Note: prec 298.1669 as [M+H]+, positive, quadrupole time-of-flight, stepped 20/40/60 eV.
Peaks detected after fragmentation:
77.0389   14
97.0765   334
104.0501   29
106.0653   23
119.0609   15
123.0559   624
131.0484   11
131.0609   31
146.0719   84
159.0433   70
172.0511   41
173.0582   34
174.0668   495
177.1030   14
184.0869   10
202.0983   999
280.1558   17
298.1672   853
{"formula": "C16H19N5O", "groups": "amide; benzene ring; imidazole; pyrazole", "smiles": "CCn1c(NC(=O)c2cc(C)nn2C)nc2cc(C)ccc21", "name": "N-(1-ethyl-5-methyl-1H-1,3-benzodiazol-2-yl)-1,3-dimethyl-1H-pyrazole-5-carboxamide"}
